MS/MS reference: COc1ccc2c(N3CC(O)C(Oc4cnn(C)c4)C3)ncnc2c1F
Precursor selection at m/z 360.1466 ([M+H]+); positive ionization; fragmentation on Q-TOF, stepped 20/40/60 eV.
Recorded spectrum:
164.0396:3, 186.0595:3, 191.0496:5, 203.0629:5 C11H8FN2O+, 204.0686:6, 206.0729:17 C10H9FN3O+, 214.0542:6, 219.0929:12, 229.0775:11 C13H10FN2O+, 246.1048:100 C13H13FN3O+, 262.0992:3 C13H13FN3O2+, 360.1476:79 C17H19FN5O3+
